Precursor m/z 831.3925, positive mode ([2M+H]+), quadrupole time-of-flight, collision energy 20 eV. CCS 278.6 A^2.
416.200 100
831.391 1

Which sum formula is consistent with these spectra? C22H29N3O3S. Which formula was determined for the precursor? C44H59N6O6S2+.
